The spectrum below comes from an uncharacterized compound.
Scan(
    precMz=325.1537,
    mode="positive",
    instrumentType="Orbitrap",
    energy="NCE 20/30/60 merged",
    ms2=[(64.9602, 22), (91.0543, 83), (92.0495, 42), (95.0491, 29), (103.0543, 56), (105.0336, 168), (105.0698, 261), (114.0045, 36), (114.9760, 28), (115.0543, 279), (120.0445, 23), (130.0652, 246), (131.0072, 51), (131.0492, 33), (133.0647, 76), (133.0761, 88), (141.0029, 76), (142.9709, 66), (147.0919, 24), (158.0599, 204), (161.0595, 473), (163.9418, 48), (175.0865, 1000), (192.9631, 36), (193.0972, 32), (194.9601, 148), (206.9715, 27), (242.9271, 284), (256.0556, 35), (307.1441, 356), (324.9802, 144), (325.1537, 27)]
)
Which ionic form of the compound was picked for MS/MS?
[M+H]+
What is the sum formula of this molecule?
C19H20N2O3
Any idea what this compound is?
(Chimeric precursor selection)
Structure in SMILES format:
O=C(O)CCC(=NNC(=O)CCc1ccccc1)c1ccccc1
